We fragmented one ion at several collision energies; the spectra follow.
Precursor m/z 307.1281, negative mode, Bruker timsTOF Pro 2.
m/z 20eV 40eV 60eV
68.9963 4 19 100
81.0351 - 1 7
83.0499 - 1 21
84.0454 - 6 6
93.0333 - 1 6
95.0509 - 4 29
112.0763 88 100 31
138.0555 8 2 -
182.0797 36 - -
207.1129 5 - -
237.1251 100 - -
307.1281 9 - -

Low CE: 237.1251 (C12H17N2O3-) most intense. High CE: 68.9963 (CF3-) most intense.
Q: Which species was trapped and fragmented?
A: [M-H]-
Q: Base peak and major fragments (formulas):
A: 237.1251 C12H17N2O3-; 182.0797 C7H11F3NO-; 112.0763 C6H10NO-; 83.0499 C5H7O-; 68.9963 CF3-
Q: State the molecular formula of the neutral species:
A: C13H19F3N2O3
Q: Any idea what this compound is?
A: 4-hydroxy-N-[(1R,5S,6R)-3-oxabicyclo[3.1.0]hexan-6-yl]-4-(trifluoromethyl)azepane-1-carboxamide
Q: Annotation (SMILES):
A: O=C(NC1C2COCC21)N1CCCC(O)(C(F)(F)F)CC1
